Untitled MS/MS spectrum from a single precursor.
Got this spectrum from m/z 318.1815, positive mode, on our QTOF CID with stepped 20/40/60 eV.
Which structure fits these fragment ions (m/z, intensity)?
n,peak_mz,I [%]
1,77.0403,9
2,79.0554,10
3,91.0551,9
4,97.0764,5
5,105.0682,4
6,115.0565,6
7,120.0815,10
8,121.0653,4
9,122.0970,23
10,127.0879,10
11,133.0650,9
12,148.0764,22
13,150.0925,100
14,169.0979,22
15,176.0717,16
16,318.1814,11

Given [M+H]+, one obtains M = 318.1815 - 1.0073 = 317.1742 Da.
At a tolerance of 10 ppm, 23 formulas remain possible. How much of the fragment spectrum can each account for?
C17H23N3O3 +0.9 ppm, 98%
C10H23N9OS -1.3 ppm, 96%
C10H20FN9O2 +5.8 ppm, 92%
C13H19N9O +9.4 ppm, 98%
Both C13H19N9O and C17H23N3O3 rationalize the MS/MS pattern to the same extent, and the correct formula is C17H23N3O3 (+0.9 ppm, RDBE 8).
Interpreting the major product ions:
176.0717 C10H10NO2+, loss of C7H14N2O
169.0979 C8H13N2O2+, loss of C9H11NO
150.0925 C9H12NO+, loss of C8H12N2O2
148.0764 C9H10NO+, loss of C8H14N2O2
122.0970 C8H12N+, loss of C9H12N2O3
Cleaved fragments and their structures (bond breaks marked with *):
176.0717 *C(=O)N1CCC=C(c2ccco2)C1
169.0979 *C(=O)NC1CCN(C(C)=O)CC1
150.0925 *N1CCC=C(c2ccco2)C1
148.0764 *N1CCC=C(c2ccco2)C1
With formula C17H23N3O3, the structure that explains the spectrum is O=C(NC1CCN(C(C)=O)CC1)N1CCC=C(c2ccco2)C1.
